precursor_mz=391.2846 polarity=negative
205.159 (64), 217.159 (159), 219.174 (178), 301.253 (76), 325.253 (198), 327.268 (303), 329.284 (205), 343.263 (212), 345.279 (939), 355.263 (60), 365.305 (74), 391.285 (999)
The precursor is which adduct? [M-H]-. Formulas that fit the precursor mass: C24H40O4 (-2.0 ppm), C22H39F3O2 (+4.2 ppm), C15H34F2N10 (-4.4 ppm); 11 CHNOPSFCl formulas within 5 ppm. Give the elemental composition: C24H40O4. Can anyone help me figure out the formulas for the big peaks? 345.279 C23H37O2-; 343.263 C23H35O2-; 329.284 C23H37O-; 327.268 C23H35O-; 325.253 C23H33O-. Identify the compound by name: Isodeoxycholic acid. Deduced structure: CC(CCC(=O)O)C1CCC2C3C(O)CC4CCCCC4(C)C3CC(O)C12C. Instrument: Orbitrap ID-X. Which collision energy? NCE 60.
